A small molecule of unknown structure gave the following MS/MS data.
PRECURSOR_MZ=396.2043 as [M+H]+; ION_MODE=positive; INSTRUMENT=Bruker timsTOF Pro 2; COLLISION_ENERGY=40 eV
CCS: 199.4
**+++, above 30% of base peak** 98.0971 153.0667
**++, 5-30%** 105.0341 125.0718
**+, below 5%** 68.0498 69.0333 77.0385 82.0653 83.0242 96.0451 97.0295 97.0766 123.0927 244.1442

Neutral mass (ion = [M+H]+): 396.2043 - 1.0073 = 395.1970 Da.
The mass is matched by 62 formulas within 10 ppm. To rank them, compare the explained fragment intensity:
C18H26FN5O4 +0.4 ppm, 100%
C19H30N3O4P -0.9 ppm, 100%
C20H30ClN3O3 -1.4 ppm, 100%
C21H25N5O3 +3.2 ppm, 100%
C18H29N5O3S -5.3 ppm, 100%
Fragment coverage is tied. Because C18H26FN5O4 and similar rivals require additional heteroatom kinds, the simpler C21H25N5O3 is chosen (+3.2 ppm; RDBE 12).
The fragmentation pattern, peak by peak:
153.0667 C7H9N2O2+, loss of C14H17N3O
125.0718 C6H9N2O+, loss of C15H17N3O2
105.0341 C7H5O+, loss of C14H21N5O2
98.0971 C6H12N+, loss of C15H14N4O3
97.0766 C5H9N2+, loss of C16H17N3O3
Substructure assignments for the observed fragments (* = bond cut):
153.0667 *C(=O)CCCc1nc(C)no1
125.0718 *CCCc1nc(C)no1
98.0971 *C1CCCCCN1*
The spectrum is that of 4-(3-methyl-1,2,4-oxadiazol-5-yl)-1-[2-(5-phenyl-1,2,4-oxadiazol-3-yl)azepan-1-yl]butan-1-one, C21H25N5O3, SMILES Cc1noc(CCCC(=O)N2CCCCCC2c2noc(-c3ccccc3)n2)n1.
